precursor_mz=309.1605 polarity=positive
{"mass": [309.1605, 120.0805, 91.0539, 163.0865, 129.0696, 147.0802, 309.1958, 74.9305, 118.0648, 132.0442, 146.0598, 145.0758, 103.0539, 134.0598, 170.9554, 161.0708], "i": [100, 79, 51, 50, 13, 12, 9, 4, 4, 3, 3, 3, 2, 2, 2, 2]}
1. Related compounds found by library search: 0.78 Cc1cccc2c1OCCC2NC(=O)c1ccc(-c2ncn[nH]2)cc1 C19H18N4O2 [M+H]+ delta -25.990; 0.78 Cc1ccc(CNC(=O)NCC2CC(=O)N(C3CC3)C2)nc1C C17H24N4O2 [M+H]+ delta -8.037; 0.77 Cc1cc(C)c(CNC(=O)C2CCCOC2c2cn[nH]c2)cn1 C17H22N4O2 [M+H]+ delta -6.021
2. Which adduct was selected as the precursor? [M+H]+
3. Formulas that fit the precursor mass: C11H22ClFN6O (+1.5 ppm), C19H20N2O2 (+2.4 ppm), C9H18F2N8O2 (+3.7 ppm); 15 CHNOPSFCl formulas within 5 ppm
4. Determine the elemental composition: C19H20N2O2
5. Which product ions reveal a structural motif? 91.0539 = benzyl/tropylium
6. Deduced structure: O=C(CCCc1ccccc1)Nc1ccc2c(c1)C(=O)NCC2
7. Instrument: Orbitrap ID-X
8. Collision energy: NCE 20/45/60 merged
